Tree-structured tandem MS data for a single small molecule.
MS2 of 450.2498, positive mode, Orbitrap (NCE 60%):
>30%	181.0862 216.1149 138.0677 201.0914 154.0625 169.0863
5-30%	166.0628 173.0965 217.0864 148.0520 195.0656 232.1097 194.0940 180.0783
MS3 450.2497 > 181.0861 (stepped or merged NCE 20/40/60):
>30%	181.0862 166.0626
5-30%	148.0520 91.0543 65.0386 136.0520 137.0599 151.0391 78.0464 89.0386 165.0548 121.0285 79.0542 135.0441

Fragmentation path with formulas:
C24H36NO7+ -(C14H23NO4)-> C10H13O3+
Anyone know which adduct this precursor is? [M+NH4]+
Formula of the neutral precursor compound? C24H32O7
Assigned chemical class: Lignans, neolignans and related compounds > Furanoid lignans > Tetrahydrofuran lignans
What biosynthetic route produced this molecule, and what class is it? Shikimates and Phenylpropanoids / Lignans / Furanoid lignans
Which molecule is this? (2R,3R,4R,5R)-3,4-dimethyl-2,5-bis(3,4,5-trimethoxyphenyl)oxolane
SMILES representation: COc1cc(C2OC(c3cc(OC)c(OC)c(OC)c3)C(C)C2C)cc(OC)c1OC
